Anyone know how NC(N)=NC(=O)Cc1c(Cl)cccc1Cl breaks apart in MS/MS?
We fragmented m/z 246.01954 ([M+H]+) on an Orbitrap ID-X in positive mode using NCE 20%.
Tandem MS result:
(43.02895,2.0) CH3N2+; (60.05538,100.0) CH6N3+; (61.03940,3.1); (158.97609,10.2) C7H5Cl2+; (203.99757,5.6);
(246.01925,31.2) C9H10Cl2N3O+
